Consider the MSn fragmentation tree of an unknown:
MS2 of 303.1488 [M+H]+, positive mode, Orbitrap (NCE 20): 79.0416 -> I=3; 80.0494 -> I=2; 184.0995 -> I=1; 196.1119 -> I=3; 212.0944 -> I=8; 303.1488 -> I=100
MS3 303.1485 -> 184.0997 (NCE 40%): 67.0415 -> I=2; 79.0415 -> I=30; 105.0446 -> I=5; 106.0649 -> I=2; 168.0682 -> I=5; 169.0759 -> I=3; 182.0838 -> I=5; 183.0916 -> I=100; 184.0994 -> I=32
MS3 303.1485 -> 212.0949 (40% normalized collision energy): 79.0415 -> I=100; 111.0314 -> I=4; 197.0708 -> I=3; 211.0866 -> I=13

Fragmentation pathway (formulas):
C20H19N2O+ -(C8H7O)-> C12H12N2+
C20H19N2O+ -(C7H7)-> C13H12N2O+
FORMULA	C20H18N2O
SMILES	Cc1ccc(N(Cc2ccccc2)C(=O)c2ccncc2)cc1
NAME	N-benzyl-N-(4-methylphenyl)pyridine-4-carboxamide
